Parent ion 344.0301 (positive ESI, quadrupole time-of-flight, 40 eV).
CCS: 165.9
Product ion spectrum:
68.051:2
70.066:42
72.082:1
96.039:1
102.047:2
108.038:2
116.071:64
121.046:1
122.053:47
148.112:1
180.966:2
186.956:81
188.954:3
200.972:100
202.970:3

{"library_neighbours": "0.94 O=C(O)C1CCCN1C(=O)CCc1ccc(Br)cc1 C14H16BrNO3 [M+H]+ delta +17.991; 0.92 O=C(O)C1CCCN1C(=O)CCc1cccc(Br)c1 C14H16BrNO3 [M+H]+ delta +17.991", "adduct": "[M+H]+", "formula": "C14H15BrFNO3", "diagnostic_ions": "70.066 = pyrrolinium (proline/pyrrolidine immonium)", "smiles": "O=C(O)C1CCCN1C(=O)CCc1ccc(Br)cc1F"}
